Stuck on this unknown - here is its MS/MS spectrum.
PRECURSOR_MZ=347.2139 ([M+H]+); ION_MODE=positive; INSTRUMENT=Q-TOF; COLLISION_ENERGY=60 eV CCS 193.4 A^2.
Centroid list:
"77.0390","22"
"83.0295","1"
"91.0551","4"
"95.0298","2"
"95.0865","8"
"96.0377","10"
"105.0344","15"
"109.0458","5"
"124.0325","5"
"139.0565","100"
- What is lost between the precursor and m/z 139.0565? C12H20N2O
- What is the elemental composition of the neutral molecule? C20H27FN2O2
- Substructure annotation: amide, methoxy, tertiary amine, benzene ring, piperazine, aryl fluoride
- Connectivity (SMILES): COc1ccc(CN2CCN(C(=O)C3CC4CCC3C4)CC2)cc1F
